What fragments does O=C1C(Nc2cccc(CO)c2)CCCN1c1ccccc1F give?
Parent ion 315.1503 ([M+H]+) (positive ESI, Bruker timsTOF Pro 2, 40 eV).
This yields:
strong (>30%): 143.0736 158.0969 162.0721 164.0875 176.1076
medium (5-30%): 122.0403 123.0683 124.0559 130.0656 131.0730 144.0811 146.0968
CCS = 177.6
